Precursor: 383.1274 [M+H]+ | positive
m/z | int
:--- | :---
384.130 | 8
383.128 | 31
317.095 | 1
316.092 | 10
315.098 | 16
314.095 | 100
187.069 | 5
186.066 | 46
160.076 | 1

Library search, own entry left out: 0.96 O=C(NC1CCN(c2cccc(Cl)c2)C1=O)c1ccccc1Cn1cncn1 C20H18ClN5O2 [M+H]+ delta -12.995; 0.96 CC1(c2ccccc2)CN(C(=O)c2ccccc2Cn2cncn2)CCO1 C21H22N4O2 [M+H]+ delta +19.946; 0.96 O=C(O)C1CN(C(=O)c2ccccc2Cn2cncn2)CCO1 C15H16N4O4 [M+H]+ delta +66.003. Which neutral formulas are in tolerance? C20H19ClN4O2 (+1.2 ppm), C10H17ClF2N10O2 (+2.3 ppm), C13H26F3O5PS (+2.8 ppm), C15H25ClFN2O4P (-6.1 ppm), C13H26Cl2F2N2O4 (-9.5 ppm); 149 CHNOPSFCl formulas within 10 ppm. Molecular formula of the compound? C20H19ClN4O2. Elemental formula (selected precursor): C20H20ClN4O2+. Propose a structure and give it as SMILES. O=C(c1ccccc1Cn1cncn1)N1CCOC(c2cccc(Cl)c2)C1. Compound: 2-(3-chlorophenyl)-4-{2-[(1H-1,2,4-triazol-1-yl)methyl]benzoyl}morpholine. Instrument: Bruker timsTOF Pro 2. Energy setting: 20 eV. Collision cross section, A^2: 184.1.
